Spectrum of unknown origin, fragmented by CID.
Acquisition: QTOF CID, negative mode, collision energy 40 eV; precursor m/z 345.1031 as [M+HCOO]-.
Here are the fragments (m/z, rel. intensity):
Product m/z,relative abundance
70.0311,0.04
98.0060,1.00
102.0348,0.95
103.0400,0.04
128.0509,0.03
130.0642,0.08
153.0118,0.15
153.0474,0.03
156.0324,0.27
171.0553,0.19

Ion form [M+HCOO]-; neutral M computed as 345.1031 - 44.9982 = 300.1049.
Formula: C15H16N4OS, +1.4 ppm, RDBE 10 (one of 41 candidates at 10 ppm).
Breaking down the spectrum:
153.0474 C10H5N2-, loss of C6H12N2O3S
153.0118 C6H5N2OS-, loss of C10H12N2O2
128.0509 C9H6N-, loss of C7H11N3O3S
102.0348 C7H4N-, loss of C9H13N3O3S
98.0060 C4H4NS-, loss of C12H13N3O3
70.0311 C3H4NO-, loss of C13H13N3O2S
For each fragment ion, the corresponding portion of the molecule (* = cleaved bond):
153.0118 *C(=O)NCc1nc(C)cs1
128.0509 *C(C)c1ccc(C#N)cc1
102.0348 *c1ccc(C#N)cc1
98.0060 *c1nc(C)cs1
Output: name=1-[1-(4-cyanophenyl)ethyl]-3-[(4-methyl-1,3-thiazol-2-yl)methyl]urea; formula=C15H16N4OS; smiles=Cc1csc(CNC(=O)NC(C)c2ccc(C#N)cc2)n1
